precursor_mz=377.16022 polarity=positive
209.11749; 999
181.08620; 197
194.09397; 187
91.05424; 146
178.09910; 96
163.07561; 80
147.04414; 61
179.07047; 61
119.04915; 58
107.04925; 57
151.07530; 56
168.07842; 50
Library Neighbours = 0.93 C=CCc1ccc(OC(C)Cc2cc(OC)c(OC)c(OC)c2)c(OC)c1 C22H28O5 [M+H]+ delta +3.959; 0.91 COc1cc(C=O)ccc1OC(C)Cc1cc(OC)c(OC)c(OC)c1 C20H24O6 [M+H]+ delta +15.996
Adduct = [M+H]+
Candidate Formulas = C20H24O7 (+2.0 ppm), C18H29FO3S2 (-3.4 ppm), C14H26F2O9 (-4.1 ppm), C13H27ClF2N4O2S (+4.8 ppm); 54 CHNOPSFCl formulas within 5 ppm
Formula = C20H24O7
Diagnostic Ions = 107.04925 = hydroxybenzyl, 91.05424 = benzyl/tropylium
Smiles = COc1cc(C(=O)O)ccc1OC(C)Cc1cc(OC)c(OC)c(OC)c1
Instrument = Orbitrap ID-X, MSn scans merged into one pseudo-MS2
Collision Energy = NCE 20/30/40/60 merged
